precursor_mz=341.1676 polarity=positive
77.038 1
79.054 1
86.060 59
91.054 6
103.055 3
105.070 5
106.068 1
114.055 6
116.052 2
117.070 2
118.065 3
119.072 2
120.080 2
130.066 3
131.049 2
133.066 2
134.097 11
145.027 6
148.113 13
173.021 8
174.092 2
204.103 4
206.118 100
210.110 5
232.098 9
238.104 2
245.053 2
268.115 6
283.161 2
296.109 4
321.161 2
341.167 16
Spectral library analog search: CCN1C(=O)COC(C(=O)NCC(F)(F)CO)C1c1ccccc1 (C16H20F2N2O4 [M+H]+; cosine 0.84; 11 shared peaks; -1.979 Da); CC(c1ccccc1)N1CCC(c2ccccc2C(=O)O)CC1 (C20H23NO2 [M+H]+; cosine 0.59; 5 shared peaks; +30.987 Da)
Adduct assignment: [M+H]+
Give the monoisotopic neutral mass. 340.1598
Empirical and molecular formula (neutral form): C17H22F2N2O3
Neutral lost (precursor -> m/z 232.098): C4H9F2N
List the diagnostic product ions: 91.054 = benzyl/tropylium
Best-matching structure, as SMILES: CCN1C(=O)COC(C(=O)NCCC(C)(F)F)C1c1ccccc1
What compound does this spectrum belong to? (2S,3R)-N-(3,3-difluorobutyl)-4-ethyl-5-oxo-3-phenylmorpholine-2-carboxamide
Which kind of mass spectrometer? Bruker timsTOF Pro 2
CE: 20/40/60 eV combined
CCS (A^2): 177.1
